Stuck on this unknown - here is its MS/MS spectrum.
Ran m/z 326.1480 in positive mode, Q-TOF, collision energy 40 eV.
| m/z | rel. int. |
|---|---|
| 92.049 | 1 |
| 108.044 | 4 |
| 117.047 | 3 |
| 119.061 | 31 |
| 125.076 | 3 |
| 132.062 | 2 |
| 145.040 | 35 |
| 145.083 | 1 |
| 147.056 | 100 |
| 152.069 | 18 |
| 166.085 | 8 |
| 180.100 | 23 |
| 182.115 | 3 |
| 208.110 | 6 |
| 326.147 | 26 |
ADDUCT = [M+H]+
NEUTRAL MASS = 325.1402
FORMULA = C16H18F3N3O
RDBE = 8
SMILES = CC1(C)CN(C(=O)c2c[nH]c3ncccc23)CCC1C(F)(F)F
